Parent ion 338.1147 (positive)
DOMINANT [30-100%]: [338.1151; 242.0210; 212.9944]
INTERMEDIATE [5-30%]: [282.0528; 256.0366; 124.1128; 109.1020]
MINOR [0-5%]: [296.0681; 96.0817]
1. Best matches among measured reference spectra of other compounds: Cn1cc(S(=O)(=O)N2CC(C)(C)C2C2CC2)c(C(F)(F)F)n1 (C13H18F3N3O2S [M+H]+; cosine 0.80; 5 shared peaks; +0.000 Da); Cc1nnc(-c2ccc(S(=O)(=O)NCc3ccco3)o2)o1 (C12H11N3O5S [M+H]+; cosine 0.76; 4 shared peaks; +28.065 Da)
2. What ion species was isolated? [M+H]+
3. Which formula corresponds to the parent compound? C13H18F3N3O2S
4. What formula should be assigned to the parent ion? C13H19F3N3O2S+
5. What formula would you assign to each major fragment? 282.0528 C9H11F3N3O2S+; 256.0366 C7H9F3N3O2S+; 242.0210 C6H7F3N3O2S+; 212.9944 C5H4F3N2O2S+; 109.1020 C8H13+
6. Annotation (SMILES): O=S(=O)(c1cnn(CC(F)(F)F)c1)N1CCCC(C2CC2)C1
7. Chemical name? 3-cyclopropyl-1-{[1-(2,2,2-trifluoroethyl)-1H-pyrazol-4-yl]sulfonyl}piperidine
8. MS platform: Bruker timsTOF Pro 2
9. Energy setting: 20 eV
10. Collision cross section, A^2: 169.9
